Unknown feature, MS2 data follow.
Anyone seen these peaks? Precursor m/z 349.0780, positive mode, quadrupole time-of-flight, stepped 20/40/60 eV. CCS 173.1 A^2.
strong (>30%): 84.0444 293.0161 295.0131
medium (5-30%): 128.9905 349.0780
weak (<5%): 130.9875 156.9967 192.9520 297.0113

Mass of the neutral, [M+H]+ basis: 349.0780 - 1.0073 = 348.0707 Da
Of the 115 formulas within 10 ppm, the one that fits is C14H18ClFN2O3S (-1.0 ppm, RDBE 6).
Assign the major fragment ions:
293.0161 C10H11ClFN2O3S+, loss of butene (C4H8)
128.9905 C6H3ClF+, loss of C8H16N2O3S
84.0444 C4H6NO+, loss of C10H13ClFNO2S
Pieces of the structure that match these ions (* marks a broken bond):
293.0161 *N1CC(NS(=O)(=O)c2cc(F)ccc2Cl)CC1=O
128.9905 *c1cc(F)ccc1Cl
84.0444 *C1CC(=O)N(*)C1
The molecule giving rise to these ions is c1(S(=O)(=O)NC2CC(=O)N(C(C)(C)C)C2)cc(F)ccc1Cl (C14H18ClFN2O3S).
